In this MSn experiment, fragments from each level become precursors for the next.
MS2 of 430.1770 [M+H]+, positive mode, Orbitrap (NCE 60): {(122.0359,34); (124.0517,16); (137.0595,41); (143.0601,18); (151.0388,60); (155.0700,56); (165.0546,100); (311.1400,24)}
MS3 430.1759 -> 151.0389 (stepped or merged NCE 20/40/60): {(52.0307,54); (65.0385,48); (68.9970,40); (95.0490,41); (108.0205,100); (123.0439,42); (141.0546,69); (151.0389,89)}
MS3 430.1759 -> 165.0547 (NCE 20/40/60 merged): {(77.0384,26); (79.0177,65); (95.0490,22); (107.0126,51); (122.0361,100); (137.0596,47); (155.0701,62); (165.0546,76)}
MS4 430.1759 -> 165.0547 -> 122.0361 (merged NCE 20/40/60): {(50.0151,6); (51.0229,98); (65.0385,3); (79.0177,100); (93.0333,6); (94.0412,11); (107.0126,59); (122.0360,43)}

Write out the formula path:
C25H24N3O4+ -(C17H17N3O)-> C8H7O3+
C25H24N3O4+ -(C16H15N3O)-> C9H9O3+ -(C2H3O)-> C7H6O2+
Formula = C25H23N3O4
Smiles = COc1cc(OC)cc(C(=O)Nc2ccc(-n3c(C)nc4ccccc4c3=O)cc2C)c1
